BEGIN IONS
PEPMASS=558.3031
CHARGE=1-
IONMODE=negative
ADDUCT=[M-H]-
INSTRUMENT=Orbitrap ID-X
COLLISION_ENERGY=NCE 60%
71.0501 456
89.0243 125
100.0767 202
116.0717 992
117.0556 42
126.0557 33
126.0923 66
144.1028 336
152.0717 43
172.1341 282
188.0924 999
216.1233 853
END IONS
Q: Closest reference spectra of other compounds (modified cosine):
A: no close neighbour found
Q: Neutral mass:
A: 559.3105
Q: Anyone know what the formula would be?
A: C26H45N3O10
Q: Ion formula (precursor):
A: C26H44N3O10-
Q: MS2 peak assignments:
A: 216.1233 C10H18NO4-; 188.0924 C8H14NO4-; 116.0717 C5H10NO2-
Q: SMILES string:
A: CC(O)C(=O)NC(C(=O)OC(C(=O)NC(C(=O)OC(C)C(=O)NC(C(=O)O)C(C)C)C(C)C)C(C)C)C(C)C
